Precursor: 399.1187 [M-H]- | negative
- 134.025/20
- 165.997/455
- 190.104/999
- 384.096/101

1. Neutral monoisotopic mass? 400.1257
2. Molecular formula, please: C21H21FN2O3S
3. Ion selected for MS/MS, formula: C21H20FN2O3S-
4. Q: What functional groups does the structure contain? amide; benzene ring; aryl fluoride
5. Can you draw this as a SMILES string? CS(=O)c1ccc(NC(=O)C(=O)N2CC3(CCCC3)c3c(F)cccc32)cc1
6. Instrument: Bruker timsTOF Pro 2
7. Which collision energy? 40 eV
8. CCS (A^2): 200.8
